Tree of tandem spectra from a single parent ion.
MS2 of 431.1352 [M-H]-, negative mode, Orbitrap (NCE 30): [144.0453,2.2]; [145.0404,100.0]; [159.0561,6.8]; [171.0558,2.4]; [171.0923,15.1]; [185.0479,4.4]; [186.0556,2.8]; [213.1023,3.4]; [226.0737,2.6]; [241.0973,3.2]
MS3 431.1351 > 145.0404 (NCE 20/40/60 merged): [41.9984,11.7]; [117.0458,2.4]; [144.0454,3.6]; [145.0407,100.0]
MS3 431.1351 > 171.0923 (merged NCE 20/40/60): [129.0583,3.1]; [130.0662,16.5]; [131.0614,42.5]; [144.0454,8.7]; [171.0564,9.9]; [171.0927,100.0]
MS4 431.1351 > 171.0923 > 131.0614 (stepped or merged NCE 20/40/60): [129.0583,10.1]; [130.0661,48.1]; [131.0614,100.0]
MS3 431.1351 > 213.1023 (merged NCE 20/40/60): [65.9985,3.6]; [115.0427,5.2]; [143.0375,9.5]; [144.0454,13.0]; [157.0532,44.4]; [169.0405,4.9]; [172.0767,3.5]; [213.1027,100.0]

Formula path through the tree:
C23H19N4O5- -(C15H14N2O4)-> C8H5N2O-
C23H19N4O5- -(C12H8N2O5)-> C11H11N2- -(C3H4)-> C8H7N2-
C23H19N4O5- -(C10H6N2O4)-> C13H13N2O-
1. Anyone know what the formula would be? C23H20N4O5
2. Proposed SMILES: CC1(C)C(=O)N2c3ccccc3C3(CC(n4cnc5ccccc5c4=O)C(=O)O3)C2N1O
3. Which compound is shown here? Tryptoquivaline G
4. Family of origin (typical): Trichocomaceae
